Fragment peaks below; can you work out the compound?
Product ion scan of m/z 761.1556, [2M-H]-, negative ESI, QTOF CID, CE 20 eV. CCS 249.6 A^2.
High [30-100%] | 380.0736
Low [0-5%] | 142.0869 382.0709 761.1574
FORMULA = C16H19N3O4S2
SMILES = CC1CCC(C(=O)O)CN1C(=O)CSCc1cc(=O)n2ccsc2n1
